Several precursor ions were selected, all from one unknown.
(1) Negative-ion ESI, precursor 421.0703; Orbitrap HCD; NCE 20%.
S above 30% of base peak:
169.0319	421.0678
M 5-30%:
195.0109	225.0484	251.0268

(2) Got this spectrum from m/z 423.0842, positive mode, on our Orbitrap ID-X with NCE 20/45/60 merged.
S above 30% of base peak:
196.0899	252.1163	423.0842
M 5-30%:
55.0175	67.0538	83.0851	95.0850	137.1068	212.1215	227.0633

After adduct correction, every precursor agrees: 422.0776 from 421.0703 as [M-H]-, 422.0769 from 423.0842 as [M+H]+.
{"formula": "C18H23BrN4OS", "fragments": "from the [M+H]+ precursor, 252.1163 C12H18N3OS+; 212.1215 C10H18N3S+; 196.0899 C9H14N3S+; 83.0851 C6H11+; 67.0538 C5H7+", "smiles": "CCn1c(SCC(=O)Nc2ccc(Br)cc2)nnc1C1CCCCC1", "name": "N-(4-bromophenyl)-2-[(5-cyclohexyl-4-ethyl-4H-1,2,4-triazol-3-yl)sulfanyl]acetamide"}
